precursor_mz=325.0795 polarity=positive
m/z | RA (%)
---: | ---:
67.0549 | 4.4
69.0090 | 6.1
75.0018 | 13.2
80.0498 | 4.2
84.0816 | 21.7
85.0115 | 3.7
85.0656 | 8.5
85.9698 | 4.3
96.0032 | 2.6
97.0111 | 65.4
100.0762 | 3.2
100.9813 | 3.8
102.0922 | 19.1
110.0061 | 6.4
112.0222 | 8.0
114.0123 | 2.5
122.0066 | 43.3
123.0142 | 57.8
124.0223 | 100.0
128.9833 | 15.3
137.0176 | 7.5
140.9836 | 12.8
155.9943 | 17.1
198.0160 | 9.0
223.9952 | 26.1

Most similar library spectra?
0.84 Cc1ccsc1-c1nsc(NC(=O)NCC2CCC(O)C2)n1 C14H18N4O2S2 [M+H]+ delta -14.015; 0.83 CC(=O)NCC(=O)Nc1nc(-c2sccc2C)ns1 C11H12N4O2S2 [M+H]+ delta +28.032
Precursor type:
[M+H]+
Formula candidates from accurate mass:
C7H15F3N4O5S (+2.2 ppm), C13H16N4O2S2 (+2.3 ppm), C18H13FN2OS (-3.2 ppm), C18H10F2N2O2 (+3.7 ppm); 92 CHNOPSFCl formulas within 10 ppm
Give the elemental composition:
C13H16N4O2S2
Report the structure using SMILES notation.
Cc1ccsc1-c1nsc(NC(=O)N2CCCC2CO)n1
Instrument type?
Bruker timsTOF Pro 2
CE:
60 eV
Collision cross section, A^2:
172.8
